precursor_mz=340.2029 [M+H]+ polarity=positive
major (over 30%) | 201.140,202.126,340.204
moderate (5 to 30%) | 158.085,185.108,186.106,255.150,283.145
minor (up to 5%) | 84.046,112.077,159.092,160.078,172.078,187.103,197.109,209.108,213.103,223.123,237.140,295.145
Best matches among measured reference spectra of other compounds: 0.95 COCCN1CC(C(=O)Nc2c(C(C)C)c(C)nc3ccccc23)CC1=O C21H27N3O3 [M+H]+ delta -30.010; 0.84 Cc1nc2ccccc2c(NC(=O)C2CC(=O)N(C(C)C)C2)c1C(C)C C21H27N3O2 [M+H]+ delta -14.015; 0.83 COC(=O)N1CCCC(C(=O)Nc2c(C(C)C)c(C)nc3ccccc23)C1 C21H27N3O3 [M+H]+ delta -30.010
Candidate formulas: C20H25N3O2 (+2.8 ppm), C12H29N5O4S (+4.7 ppm), C13H22FN9O (+7.3 ppm), C17H26F5N (-8.6 ppm); 29 CHNOPSFCl formulas within 10 ppm
What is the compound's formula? C20H25N3O2
Inferred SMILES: CCN1CC(C(=O)Nc2c(C(C)C)c(C)nc3ccccc23)CC1=O
Which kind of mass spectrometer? Bruker timsTOF Pro 2
CE: 20/40/60 eV combined
Collision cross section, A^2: 182.4
